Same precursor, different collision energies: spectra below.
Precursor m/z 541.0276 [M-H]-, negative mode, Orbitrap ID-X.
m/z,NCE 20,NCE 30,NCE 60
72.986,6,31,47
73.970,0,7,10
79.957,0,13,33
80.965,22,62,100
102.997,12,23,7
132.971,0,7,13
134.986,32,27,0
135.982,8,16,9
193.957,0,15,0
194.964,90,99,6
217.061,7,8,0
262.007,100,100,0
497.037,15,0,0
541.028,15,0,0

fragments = 497.037 C17H17N6O6S3-; 80.965 HO3S-; 79.957 O3S-
formula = C18H18N6O8S3
name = Cefonicid
smiles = O=C(O)C1=C(CSc2nnnn2CS(=O)(=O)O)CSC2C(NC(=O)C(O)c3ccccc3)C(=O)N12
